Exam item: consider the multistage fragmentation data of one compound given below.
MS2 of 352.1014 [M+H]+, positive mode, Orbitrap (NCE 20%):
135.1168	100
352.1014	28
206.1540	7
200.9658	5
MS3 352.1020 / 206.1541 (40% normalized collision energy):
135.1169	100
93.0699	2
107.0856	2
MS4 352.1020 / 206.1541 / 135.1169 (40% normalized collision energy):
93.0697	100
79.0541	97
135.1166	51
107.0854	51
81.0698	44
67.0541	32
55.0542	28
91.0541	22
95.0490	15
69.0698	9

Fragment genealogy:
C16H23BrN3O+, minus C3H3BrN2 gives C13H20NO+, minus C3H5NO gives C10H15+
1. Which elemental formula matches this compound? C16H22BrN3O
2. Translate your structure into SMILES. O=C(CCn1cc(Br)cn1)NC12CC3CC(CC(C3)C1)C2
